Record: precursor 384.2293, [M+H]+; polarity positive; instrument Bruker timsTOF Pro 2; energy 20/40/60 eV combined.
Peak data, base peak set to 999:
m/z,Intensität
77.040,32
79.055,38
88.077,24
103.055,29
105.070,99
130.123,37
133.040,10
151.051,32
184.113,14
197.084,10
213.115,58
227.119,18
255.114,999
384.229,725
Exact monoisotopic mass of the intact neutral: 383.2209
Which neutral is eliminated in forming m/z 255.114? C7H15NO
Class-specific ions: 77.040 = phenyl
Empirical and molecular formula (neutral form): C22H29N3O3
Annotation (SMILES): Cc1cccc(Oc2cc(CNC(=O)N3CCC(C)OC(C)C3)ccn2)c1C
